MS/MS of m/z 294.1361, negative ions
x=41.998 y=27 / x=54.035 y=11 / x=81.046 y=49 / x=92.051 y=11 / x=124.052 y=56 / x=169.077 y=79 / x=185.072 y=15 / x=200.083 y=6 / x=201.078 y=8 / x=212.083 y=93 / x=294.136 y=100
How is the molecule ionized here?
[M-H]-
Formula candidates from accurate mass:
C16H17N5O (+0.2 ppm), C16H25NS2 (+1.8 ppm), C13H26FNOS2 (-2.1 ppm), C15H21NO5 (+4.8 ppm); 10 CHNOPSFCl formulas within 5 ppm
Formula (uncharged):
C16H17N5O
Key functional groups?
amide; benzene ring; pyrazole
Please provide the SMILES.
c1(-n2cc(CCNC(=O)c3ccnn3C)cn2)ccccc1
MS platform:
Orbitrap ID-X
Collision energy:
NCE 20%
